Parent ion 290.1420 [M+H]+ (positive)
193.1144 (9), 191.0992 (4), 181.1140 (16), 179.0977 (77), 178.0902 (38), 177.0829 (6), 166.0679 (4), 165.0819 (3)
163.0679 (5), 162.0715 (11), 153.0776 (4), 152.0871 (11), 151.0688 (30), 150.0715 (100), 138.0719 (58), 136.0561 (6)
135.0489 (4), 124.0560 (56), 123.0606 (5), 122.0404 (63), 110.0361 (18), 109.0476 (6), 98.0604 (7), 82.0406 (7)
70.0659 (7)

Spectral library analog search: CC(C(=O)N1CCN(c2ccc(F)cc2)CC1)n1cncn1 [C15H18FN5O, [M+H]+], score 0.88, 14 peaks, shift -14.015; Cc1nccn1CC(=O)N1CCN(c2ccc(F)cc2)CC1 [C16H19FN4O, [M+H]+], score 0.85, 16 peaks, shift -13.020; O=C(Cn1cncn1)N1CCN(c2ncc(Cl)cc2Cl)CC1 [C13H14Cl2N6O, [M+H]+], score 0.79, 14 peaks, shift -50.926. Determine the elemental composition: C14H16FN5O. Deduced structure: O=C(Cn1cncn1)N1CCN(c2ccccc2F)CC1. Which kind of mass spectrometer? Bruker timsTOF Pro 2. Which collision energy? 40 eV. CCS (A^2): 174.9.
